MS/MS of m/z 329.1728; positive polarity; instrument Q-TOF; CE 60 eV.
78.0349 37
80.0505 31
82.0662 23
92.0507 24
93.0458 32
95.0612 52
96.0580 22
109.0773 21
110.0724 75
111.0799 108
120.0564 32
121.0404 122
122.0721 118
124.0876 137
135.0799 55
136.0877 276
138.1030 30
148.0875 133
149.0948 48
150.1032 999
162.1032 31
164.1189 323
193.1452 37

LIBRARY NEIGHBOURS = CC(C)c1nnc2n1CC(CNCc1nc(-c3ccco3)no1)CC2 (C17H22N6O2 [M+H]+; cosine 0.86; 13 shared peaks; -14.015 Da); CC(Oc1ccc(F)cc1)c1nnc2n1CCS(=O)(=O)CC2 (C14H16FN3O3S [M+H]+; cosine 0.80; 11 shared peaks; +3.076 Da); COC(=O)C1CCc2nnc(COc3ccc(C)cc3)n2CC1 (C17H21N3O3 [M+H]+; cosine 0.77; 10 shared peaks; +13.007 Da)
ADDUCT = [M+H]+
FORMULA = C16H20N6O2
FRAGMENTS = 164.1189 C9H14N3+, 150.1032 C8H12N3+, 148.0875 C8H10N3+, 136.0877 C7H10N3+, 124.0876 C6H10N3+
GROUPS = secondary amine; furan
SMILES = C1(CNCc2nc(-c3ccco3)no2)CCc2nnc(CC)n2C1
